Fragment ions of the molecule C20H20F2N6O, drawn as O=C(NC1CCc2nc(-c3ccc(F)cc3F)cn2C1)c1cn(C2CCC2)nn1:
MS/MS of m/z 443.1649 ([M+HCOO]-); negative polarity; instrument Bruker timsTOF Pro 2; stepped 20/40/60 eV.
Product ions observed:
94.0654 45
122.0720 73
137.0713 65
149.0722 129
177.1028 85
192.0508 53
231.0737 26
233.0882 82
252.0940 32
272.1006 80
341.1214 165
369.1523 711
397.1587 999
